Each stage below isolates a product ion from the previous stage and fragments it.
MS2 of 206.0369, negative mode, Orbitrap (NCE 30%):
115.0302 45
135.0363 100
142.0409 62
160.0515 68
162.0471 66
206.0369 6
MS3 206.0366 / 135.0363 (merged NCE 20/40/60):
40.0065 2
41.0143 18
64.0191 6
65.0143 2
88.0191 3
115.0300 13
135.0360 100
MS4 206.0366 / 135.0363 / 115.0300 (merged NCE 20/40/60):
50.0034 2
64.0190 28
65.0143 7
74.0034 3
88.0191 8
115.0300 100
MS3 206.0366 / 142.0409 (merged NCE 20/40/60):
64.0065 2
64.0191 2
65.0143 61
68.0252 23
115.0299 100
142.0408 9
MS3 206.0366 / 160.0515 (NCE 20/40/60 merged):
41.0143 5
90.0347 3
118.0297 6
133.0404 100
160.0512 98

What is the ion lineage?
C9H5FN3O2-, minus CHFO2 gives C8H4N3-
adduct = [M-H]-
formula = C9H6FN3O2
smiles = O=C(O)c1ccc(-n2cncn2)c(F)c1
